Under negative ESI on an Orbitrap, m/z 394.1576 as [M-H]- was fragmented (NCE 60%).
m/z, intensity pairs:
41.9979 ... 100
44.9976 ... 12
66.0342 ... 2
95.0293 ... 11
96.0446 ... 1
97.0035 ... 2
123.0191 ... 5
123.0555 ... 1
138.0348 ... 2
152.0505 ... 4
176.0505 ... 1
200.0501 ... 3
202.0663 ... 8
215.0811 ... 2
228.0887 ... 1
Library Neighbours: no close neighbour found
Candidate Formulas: C22H22FN3O3 (+0.9 ppm), C14H26FN5O5S (+2.6 ppm), C25H21N3O2 (+3.8 ppm), C16H24F3N3O5 (-4.9 ppm); 49 CHNOPSFCl formulas within 5 ppm
Formula: C22H22FN3O3
Smiles: Cc1ccc(CN2C(=O)NC3(CCCN(C(=O)c4cccc(F)c4)C3)C2=O)cc1
